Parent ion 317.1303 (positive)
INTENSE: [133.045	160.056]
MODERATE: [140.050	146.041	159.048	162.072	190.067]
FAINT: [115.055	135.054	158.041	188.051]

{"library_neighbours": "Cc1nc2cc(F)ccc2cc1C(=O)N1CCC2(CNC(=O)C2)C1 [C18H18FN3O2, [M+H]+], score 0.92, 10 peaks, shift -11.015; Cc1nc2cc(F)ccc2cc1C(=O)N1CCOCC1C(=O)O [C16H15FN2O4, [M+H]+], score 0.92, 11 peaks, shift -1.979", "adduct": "[M+H]+", "candidate_formulas": "C10H17FN8OS (+0.1 ppm), C17H17FN2O3 (+2.2 ppm), C15H22FO4P (-3.0 ppm); 53 CHNOPSFCl formulas within 10 ppm", "formula": "C17H17FN2O3", "fragments": "190.067 C11H9FNO+, 162.072 C10H9FN+, 160.056 C10H7FN+, 159.048 C10H6FN+, 146.041 C9H5FN+", "name": "1-(7-fluoro-2-methylquinoline-3-carbonyl)piperidine-3-carboxylic acid", "smiles": "Cc1nc2cc(F)ccc2cc1C(=O)N1CCCC(C(=O)O)C1", "instrument": "Bruker timsTOF Pro 2", "collision_energy": "60 eV", "ccs": "169.4"}
